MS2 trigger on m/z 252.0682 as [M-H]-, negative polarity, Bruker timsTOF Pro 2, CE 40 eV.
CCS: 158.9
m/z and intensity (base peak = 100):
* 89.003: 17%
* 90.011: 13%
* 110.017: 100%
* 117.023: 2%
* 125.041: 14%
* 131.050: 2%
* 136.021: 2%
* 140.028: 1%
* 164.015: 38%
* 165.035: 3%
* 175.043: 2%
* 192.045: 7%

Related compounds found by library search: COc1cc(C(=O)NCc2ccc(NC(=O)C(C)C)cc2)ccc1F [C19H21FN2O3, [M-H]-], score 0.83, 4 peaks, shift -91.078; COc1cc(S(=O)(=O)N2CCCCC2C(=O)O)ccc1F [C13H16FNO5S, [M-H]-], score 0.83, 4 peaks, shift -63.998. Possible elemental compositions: C12H12FNO4 (+1.7 ppm), C15H11NO3 (+6.3 ppm), C12H15NO3S (-7.1 ppm), C13H13F2NS (+7.1 ppm), C7H15N3O5S (+8.8 ppm); 19 CHNOPSFCl formulas within 10 ppm. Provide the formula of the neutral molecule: C12H12FNO4. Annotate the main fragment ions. 192.045 C10H7FNO2-; 164.015 C8H3FNO2-; 125.041 C7H6FO-; 110.017 C6H3FO-; 90.011 C6H2O-; 89.003 C6HO-. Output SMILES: COc1cc(C(=O)NC2(C(=O)O)CC2)ccc1F.
